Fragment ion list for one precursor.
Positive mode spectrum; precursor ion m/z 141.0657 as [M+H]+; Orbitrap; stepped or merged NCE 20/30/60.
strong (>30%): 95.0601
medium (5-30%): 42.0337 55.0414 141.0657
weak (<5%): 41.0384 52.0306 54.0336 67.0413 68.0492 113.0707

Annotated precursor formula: C6H9N2O2+
Write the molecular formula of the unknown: C6H8N2O2
Rings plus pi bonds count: 4
Groups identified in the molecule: carboxylic acid; pyrazole
Predicted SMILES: Cn1ccc(CC(=O)O)n1
